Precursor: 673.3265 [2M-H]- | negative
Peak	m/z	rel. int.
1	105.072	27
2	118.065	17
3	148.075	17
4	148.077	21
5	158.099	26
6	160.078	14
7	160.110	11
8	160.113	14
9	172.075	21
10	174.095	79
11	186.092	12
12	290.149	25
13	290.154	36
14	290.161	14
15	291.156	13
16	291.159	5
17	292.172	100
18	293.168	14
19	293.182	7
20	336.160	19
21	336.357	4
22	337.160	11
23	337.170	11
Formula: C21H23NO3
Fragments: 292.172 C20H22NO-; 174.095 C11H12NO-; 105.072 C8H9-
Groups: carboxylic acid, amide, benzene ring, piperidine
Smiles: Cc1ccc(C(=O)N2CCC(c3ccccc3C(=O)O)CC2)cc1C
Instrument: Bruker timsTOF Pro 2
Collision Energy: 60 eV
Ccs: 266.7
